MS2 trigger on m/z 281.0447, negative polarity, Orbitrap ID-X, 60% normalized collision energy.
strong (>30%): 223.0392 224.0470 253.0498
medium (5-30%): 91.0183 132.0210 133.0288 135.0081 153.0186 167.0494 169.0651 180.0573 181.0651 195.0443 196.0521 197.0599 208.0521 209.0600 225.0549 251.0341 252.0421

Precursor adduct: [M-H]-. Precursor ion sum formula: C16H9O5-. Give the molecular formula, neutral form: C16H10O5. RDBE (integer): 12. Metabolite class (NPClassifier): Shikimates and Phenylpropanoids > Isoflavonoids. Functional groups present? phenol; benzene ring. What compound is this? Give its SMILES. O=c1c(-c2ccc3c(c2)OCO3)coc2cc(O)ccc12. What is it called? Pseudobaptigenin. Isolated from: Trifolium pratense, Spatholobus suberectus, Dalbergia spruceana, Dalbergia frutescens.
